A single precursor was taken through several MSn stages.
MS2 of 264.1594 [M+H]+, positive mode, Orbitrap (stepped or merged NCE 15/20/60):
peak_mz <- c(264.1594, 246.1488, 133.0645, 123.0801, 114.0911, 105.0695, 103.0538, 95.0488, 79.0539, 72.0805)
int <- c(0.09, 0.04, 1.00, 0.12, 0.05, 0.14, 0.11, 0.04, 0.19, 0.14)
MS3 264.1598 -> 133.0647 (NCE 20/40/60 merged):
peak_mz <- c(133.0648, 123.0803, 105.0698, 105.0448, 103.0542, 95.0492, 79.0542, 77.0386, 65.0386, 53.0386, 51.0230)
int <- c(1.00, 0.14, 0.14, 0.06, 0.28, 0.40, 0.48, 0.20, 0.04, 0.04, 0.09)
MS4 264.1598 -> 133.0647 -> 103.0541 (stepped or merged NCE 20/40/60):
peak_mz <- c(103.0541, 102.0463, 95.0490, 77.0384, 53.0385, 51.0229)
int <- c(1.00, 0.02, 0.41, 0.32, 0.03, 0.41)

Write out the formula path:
C15H22NO3+ -(C6H13NO2)-> C9H9O+ -(CH2O)-> C8H7+
- Provide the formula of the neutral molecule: C15H21NO3
- Structure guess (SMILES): CCc1ccc(C(=O)N(CCC(=O)O)C(C)C)cc1
